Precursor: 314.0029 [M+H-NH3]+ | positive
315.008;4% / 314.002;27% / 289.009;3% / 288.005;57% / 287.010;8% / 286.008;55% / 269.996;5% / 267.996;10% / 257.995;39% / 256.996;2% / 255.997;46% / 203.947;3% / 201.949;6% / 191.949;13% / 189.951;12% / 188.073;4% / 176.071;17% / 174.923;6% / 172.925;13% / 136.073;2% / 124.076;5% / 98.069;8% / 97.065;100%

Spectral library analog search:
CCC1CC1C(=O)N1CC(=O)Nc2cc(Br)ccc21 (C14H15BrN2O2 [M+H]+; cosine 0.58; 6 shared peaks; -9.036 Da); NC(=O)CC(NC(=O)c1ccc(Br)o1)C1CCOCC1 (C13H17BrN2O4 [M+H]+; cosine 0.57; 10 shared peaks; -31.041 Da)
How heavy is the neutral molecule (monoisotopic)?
330.0215
What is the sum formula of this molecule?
C12H15BrN2O4
Peak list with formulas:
286.008 C11H13BrNO3+; 255.997 C10H11BrNO2+; 97.065 C6H9O+
Report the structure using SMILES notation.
NC(=O)C1(CNC(=O)c2ccc(Br)o2)CCOCC1
Which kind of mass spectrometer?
Bruker timsTOF Pro 2
Collision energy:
20 eV
Collision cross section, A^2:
159.4
